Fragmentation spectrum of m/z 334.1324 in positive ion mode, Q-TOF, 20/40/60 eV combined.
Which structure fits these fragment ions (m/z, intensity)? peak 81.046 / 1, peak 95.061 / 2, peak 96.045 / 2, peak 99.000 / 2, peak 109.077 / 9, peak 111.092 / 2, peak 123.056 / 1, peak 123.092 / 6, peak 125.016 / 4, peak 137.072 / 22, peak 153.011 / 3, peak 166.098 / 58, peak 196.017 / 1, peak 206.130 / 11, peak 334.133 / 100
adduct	[M+H]+
formula	C17H20ClN3O2
smiles	CCc1cc(C(=O)N2CCC(Oc3ccccc3Cl)C2)n(C)n1
name	5-[3-(2-chlorophenoxy)pyrrolidine-1-carbonyl]-3-ethyl-1-methyl-1H-pyrazole
